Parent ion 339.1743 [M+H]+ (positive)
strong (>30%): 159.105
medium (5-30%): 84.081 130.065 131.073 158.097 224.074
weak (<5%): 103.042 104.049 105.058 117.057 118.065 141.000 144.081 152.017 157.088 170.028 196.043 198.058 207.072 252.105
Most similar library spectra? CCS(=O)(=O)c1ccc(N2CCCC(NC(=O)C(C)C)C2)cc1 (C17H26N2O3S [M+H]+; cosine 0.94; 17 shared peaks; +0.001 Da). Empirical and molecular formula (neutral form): C17H26N2O3S. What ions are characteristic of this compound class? 84.081 = tetrahydropyridinium (piperidine type). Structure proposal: C(C)CC(=O)NC1CCCN(c2ccc(S(=O)(=O)CC)cc2)C1. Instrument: Bruker timsTOF Pro 2. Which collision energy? 60 eV. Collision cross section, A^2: 188.8.
